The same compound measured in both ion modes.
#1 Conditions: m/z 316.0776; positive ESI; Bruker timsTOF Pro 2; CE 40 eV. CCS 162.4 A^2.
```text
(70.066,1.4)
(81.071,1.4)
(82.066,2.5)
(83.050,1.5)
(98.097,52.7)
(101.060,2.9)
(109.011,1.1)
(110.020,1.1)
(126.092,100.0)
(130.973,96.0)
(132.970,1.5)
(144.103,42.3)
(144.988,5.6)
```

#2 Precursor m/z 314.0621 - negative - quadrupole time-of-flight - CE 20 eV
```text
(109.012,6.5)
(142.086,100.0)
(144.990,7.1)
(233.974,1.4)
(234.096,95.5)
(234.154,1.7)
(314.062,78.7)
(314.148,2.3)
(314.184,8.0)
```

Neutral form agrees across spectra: 315.0703 from 316.0776 as [M+H]+, 315.0694 from 314.0621 as [M-H]-.
{"formula": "C14H18ClNO3S", "fragments": "from the [M-H]- precursor, 234.096 C13H16NOS-; 144.990 C6H6ClS-; 142.086 C7H12NO2-; 109.012 C6H5S-", "smiles": "CC1C(C(=O)O)CCCN1C(=O)CCc1cc(Cl)cs1"}
